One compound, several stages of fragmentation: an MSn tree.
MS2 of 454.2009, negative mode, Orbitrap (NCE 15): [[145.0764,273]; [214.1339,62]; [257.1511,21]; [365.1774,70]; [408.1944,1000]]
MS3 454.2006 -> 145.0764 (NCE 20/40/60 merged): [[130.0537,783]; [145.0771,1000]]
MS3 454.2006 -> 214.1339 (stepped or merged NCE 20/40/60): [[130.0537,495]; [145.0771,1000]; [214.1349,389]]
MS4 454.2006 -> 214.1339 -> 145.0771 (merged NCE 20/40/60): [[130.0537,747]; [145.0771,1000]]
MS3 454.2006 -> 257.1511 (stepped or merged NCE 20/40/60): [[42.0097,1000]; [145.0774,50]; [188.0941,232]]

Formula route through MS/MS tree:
C22H25FN7O3- -(C13H16FN5O3)-> C9H9N2-
C22H25FN7O3- -(C9H8FNO3)-> C13H17N6-
Q: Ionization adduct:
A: [M+HCOO]-
Q: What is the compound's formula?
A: C21H24FN7O
Q: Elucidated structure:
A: CCc1cccc(-n2nnnc2N2CCN(C(=O)Nc3ccc(C)c(F)c3)CC2)c1
Q: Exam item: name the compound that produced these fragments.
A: 4-[1-(3-ETHYLPHENYL)-1H-1,2,3,4-TETRAZOL-5-YL]-N-(3-FLUORO-4-METHYLPHENYL)PIPERAZINE-1-CARBOXAMIDE
